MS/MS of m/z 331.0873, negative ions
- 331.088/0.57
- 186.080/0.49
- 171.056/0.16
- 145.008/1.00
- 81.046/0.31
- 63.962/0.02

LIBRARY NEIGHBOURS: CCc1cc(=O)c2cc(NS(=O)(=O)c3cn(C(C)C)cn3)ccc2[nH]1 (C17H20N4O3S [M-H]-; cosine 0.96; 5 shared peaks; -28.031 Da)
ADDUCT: [M-H]-
FORMULA: C15H16N4O3S
PRECURSOR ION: C15H15N4O3S-
FRAGMENTS: 186.080 C11H10N2O-; 171.056 C10H7N2O-; 145.008 C4H5N2O2S-; 81.046 C4H5N2-
SMILES: CCc1cc(=O)c2cc(NS(=O)(=O)c3cn(C)cn3)ccc2[nH]1
NAME: N-(2-ethyl-4-oxo-1,4-dihydroquinolin-6-yl)-1-methyl-1H-imidazole-4-sulfonamide
INSTRUMENT: Bruker timsTOF Pro 2
COLLISION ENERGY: 20/40/60 eV combined
CCS: 170.2
